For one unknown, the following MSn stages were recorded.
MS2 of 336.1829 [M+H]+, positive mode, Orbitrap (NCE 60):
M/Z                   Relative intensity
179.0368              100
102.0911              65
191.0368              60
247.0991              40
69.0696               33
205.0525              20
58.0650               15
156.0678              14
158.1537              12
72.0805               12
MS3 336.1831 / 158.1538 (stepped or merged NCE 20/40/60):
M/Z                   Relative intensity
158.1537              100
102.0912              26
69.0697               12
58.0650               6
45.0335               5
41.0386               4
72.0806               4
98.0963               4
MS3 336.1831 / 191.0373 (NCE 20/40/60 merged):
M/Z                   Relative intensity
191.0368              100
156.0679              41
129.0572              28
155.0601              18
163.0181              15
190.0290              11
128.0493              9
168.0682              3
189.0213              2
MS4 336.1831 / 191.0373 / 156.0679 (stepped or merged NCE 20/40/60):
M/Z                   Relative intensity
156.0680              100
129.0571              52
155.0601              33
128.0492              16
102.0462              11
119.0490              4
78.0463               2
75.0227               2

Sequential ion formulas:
C18H27ClN3O+, minus C9H7ClN2 gives C9H20NO+
C18H27ClN3O+, minus C8H19NO gives C10H8ClN2+, minus Cl gives C10H8N2+
- Formula: C18H26ClN3O
- Annotated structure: CCN(CCO)CCCC(C)Nc1ccnc2cc(Cl)ccc12
- Give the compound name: Hydroxychloroquine
